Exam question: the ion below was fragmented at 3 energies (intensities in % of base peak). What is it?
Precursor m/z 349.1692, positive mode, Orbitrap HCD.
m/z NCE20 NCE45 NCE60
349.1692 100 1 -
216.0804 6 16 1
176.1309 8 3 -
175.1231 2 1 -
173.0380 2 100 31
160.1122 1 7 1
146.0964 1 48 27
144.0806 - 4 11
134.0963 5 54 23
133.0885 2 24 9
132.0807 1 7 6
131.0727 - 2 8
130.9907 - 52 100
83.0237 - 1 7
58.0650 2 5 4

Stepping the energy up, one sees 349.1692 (C17H25N4O2S+) lose its lead to 130.9907 (C3H3N2O2S+).
{"adduct": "[M+H]+", "fragments": "216.0804 C8H14N3O2S+, 173.0380 C6H9N2O2S+, 146.0964 C10H12N+, 144.0806 C10H10N+, 134.0963 C9H12N+, 133.0885 C9H11N+, 130.9907 C3H3N2O2S+", "formula": "C17H24N4O2S", "smiles": "CC(C)n1cc(S(=O)(=O)N2CCN(C)CC2c2ccccc2)cn1"}
